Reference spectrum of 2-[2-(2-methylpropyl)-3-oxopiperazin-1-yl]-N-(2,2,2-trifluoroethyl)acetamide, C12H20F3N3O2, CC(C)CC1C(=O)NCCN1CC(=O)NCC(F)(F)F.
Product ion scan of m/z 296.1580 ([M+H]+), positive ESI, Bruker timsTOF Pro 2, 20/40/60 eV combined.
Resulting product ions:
98.097 4% "C6H12N+"
112.038 2% "C3H5F3N+"
141.140 4% "C8H17N2+"
183.075 9% "C6H10F3N2O+"
225.122 15% "C9H16F3N2O+"
268.164 100% "C11H21F3N3O+"
296.159 3% "C12H21F3N3O2+"
CCS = 167.2
